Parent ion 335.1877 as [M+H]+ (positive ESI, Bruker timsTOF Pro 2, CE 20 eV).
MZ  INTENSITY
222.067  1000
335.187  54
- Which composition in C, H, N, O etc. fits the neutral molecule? C20H22N4O
- Note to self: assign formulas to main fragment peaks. 222.067 C13H8N3O+
- What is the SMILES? CC(C)N(C(=O)c1cnn2c(-c3ccccc3)ccnc12)C1CCC1
- Compound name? N-cyclobutyl-7-phenyl-N-(propan-2-yl)pyrazolo[1,5-a]pyrimidine-3-carboxamide
